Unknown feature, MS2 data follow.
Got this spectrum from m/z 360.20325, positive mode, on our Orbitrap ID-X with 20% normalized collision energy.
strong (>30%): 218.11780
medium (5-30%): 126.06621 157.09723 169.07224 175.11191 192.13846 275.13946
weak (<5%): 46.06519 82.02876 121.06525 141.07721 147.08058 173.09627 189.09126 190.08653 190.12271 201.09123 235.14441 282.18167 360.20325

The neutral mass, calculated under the [M+H]+ assumption, is 360.20325 - 1.0073 = 359.1960 Da.
Mass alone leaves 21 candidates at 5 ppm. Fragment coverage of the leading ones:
C18H25N5O3 +0.7 ppm, 100%
C13H26ClN9O +3.0 ppm, 96%
C12H26N9O2P +3.5 ppm, 94%
Record: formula C18H25N5O3; mass accuracy +0.7 ppm; RDBE 9; chosen by fragment support.
Peak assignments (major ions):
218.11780 C13H16NO2+, loss of C5H10N4O
192.13846 C12H18NO+, loss of C6H8N4O2
175.11191 C12H15O+, loss of C6H11N5O2
169.07224 C6H9N4O2+, loss of C12H17NO
126.06621 C5H8N3O+, loss of C13H18N2O2
Annotation: COc1cccc(C2CCN(C(=O)NCc3nc(N(C)C)no3)CC2)c1, C18H25N5O3
